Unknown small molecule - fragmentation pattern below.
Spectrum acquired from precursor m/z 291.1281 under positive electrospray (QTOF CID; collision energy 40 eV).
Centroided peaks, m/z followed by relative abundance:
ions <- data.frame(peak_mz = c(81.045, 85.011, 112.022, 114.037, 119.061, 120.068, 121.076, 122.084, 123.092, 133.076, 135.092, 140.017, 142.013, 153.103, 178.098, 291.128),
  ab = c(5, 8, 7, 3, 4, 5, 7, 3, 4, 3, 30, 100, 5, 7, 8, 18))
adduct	[M+H]+
formula	C14H18N4OS
groups	amide; imidazole; thiazole
smiles	C1CC(CNC(=O)c2scnc2CC)Cn2ccnc21
name	4-ethyl-N-({5H,6H,7H,8H-imidazo[1,2-a]pyridin-6-yl}methyl)-1,3-thiazole-5-carboxamide
